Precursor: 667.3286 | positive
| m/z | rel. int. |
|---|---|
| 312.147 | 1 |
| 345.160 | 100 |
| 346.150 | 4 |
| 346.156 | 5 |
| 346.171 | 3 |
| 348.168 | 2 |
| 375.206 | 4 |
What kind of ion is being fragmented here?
[2M+Na]+
Which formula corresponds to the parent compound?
C17H23FN2O3
Formula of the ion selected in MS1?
C34H46F2N4NaO6+
MS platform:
Bruker timsTOF Pro 2
Which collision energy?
20 eV
CCS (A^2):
252.9
